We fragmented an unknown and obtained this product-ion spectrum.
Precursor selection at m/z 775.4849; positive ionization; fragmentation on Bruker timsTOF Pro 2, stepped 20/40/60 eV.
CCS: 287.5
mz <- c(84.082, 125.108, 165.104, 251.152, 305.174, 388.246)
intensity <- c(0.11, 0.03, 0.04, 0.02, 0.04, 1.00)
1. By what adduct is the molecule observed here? [2M+H]+
2. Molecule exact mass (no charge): 387.2383
3. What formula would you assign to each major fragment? 388.246 C19H30N7O2+, 165.104 C9H13N2O+, 125.108 C7H13N2+, 84.082 C5H10N+
4. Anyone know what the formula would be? C19H29N7O2
5. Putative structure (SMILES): Cc1c(C(=O)NC(C)c2nc(C3CCCCC3)no2)nnn1C1CCNCC1
6. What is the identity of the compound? N-[1-(3-cyclohexyl-1,2,4-oxadiazol-5-yl)ethyl]-5-methyl-1-(piperidin-4-yl)-1H-1,2,3-triazole-4-carboxamide
